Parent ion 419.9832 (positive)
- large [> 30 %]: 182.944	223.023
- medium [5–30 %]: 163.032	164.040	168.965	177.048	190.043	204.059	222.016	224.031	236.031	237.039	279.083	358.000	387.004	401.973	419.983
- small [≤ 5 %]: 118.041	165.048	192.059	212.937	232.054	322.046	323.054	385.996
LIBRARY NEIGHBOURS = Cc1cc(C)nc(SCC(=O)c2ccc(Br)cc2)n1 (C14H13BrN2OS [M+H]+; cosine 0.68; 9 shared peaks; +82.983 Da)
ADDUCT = [M+H]+
FORMULA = C17H14BrN3OS2
FRAGMENTS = 401.973 C17H13BrN3S2+, 236.031 C10H10N3S2+, 224.031 C9H10N3S2+, 222.016 C9H8N3S2+, 190.043 C9H8N3S+, 182.944 C7H4BrO+, 177.048 C9H9N2S+, 168.965 C7H6Br+
NEUTRAL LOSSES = H2O (water) to 401.973
SMILES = Nc1nc(SCC(=O)c2ccc(Br)cc2)nc2sc3c(c12)CCC3
INSTRUMENT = Orbitrap ID-X
COLLISION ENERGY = 45% (normalized)
